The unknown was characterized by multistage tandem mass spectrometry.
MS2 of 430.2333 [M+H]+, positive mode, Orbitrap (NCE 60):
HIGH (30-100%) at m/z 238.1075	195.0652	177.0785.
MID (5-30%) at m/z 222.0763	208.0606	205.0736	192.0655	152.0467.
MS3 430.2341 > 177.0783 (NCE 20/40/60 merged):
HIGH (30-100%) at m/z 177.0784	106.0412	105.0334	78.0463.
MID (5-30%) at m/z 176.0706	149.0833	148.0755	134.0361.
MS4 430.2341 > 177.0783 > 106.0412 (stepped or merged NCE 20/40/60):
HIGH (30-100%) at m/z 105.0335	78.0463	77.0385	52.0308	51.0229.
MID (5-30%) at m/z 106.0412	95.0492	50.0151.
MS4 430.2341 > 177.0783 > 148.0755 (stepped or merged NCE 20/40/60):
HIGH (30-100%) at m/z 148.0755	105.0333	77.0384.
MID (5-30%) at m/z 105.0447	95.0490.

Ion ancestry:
C23H32N3O5+ -(C13H21N2O3)-> C10H11NO2+ -(C3H5NO)-> C7H6O+
C23H32N3O5+ -(C13H21N2O3)-> C10H11NO2+ -(CHO)-> C9H10NO+
What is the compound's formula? C23H31N3O5. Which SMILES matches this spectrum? COc1ccccc1N1CCN(CCNC(=O)c2cc(OC)c(OC)c(OC)c2)CC1.
